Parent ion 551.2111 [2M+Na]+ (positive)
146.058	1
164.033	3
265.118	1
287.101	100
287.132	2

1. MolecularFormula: C13H16N2O4
2. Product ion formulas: 287.101 C13H16N2NaO4+
3. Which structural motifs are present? carboxylic acid, amide, pyrrolidine
4. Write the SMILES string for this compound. Cc1cc(CC(=O)N2C3CCC2C(C(=O)O)C3)no1
5. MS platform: Bruker timsTOF Pro 2
6. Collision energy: 20/40/60 eV combined
7. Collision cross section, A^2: 216.8
